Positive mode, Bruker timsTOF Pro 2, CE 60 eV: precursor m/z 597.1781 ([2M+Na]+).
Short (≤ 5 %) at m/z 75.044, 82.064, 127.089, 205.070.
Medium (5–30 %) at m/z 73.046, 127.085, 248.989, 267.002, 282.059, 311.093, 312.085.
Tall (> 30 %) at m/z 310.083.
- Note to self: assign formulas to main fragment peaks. 310.083 C11H17N3NaO4S+; 82.064 C5H8N+
- Top-ranked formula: C11H17N3O4S
- Note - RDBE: 5
- Proposed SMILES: Cc1cc(C(=O)N2CCCC(NS(C)(=O)=O)C2)no1
- Library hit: N-[1-(5-methyl-1,2-oxazole-3-carbonyl)piperidin-3-yl]methanesulfonamide
